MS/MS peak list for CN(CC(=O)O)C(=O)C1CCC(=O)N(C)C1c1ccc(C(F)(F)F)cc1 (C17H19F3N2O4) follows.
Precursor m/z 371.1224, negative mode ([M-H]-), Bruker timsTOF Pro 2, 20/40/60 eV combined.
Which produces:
```
88.0395/128
108.0447/38
145.0267/220
167.0822/60
197.0586/69
210.0532/39
225.0529/125
228.0640/47
234.0734/140
240.0641/55
250.1047/137
252.0642/62
254.0801/594
270.1111/494
327.1331/616
371.1219/999
```
